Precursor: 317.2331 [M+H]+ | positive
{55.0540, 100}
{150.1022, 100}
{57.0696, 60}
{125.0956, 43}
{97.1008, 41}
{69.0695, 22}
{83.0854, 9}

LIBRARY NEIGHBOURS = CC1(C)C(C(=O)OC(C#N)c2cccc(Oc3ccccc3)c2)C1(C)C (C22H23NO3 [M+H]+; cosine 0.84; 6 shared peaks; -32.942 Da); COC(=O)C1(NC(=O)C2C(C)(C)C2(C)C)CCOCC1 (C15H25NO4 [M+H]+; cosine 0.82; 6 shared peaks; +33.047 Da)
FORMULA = C18H28N4O
FRAGMENTS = 150.1022 C8H12N3+; 125.0956 C8H13O+; 97.1008 C7H13+; 83.0854 C6H11+; 69.0695 C5H9+; 57.0696 C4H9+; 55.0540 C4H7+
SMILES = CC1(C)C(C(=O)N2CCN(c3nc(C)cc(C)n3)CC2)C1(C)C
INSTRUMENT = Orbitrap ID-X
COLLISION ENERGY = NCE 60
